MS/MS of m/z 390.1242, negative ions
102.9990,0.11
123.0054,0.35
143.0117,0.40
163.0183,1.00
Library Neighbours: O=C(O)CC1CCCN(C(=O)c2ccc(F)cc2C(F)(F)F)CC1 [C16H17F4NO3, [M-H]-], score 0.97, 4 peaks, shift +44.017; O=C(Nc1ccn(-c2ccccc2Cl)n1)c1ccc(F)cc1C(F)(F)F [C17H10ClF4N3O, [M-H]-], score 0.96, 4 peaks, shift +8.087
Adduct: [M-H]-
Formula: C20H17F4N3O
Fragments: 163.0183 C7H3F4-, 143.0117 C7H2F3-, 123.0054 C7HF2-
Groups: amide, benzene ring, pyrazole, trifluoromethyl, aryl fluoride
Smiles: Cc1ccc(C)c(-n2ncc(NC(=O)c3ccc(F)cc3C(F)(F)F)c2C)c1
Instrument: Bruker timsTOF Pro 2
Collision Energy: 60 eV
Ccs: 193.9
